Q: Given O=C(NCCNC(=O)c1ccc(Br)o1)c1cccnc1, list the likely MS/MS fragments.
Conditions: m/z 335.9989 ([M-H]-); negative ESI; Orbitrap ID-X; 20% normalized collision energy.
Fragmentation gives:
mass=41.9979 | rel=100
mass=78.9180 | rel=69
mass=190.0607 | rel=35
mass=335.9964 | rel=24
mass=121.0395 | rel=3
mass=187.9339 | rel=3
mass=65.0027 | rel=2
